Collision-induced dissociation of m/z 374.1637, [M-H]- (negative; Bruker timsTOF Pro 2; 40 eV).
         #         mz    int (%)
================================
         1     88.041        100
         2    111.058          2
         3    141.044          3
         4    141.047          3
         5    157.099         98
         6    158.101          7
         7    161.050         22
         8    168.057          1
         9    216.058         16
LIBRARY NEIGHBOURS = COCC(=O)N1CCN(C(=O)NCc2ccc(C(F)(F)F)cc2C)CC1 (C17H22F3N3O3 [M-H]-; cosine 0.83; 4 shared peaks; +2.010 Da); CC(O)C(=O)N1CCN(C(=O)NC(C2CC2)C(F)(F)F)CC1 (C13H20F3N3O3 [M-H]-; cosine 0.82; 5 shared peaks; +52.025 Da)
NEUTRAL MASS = 375.1707
CANDIDATE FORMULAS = C18H22FN5O3 (+0.8 ppm), C15H23F2N5O4 (-2.2 ppm), C14H31Cl2N3O4 (+4.8 ppm), C15H26FN5O3S (-8.2 ppm); 72 CHNOPSFCl formulas within 10 ppm
FORMULA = C18H22FN5O3
FRAGMENTS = 161.050 C9H6FN2-, 157.099 C7H13N2O2-, 88.041 C3H6NO2-
SMILES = COCC(=O)N1CCN(C(=O)NCc2ccc(-n3ccnc3)c(F)c2)CC1
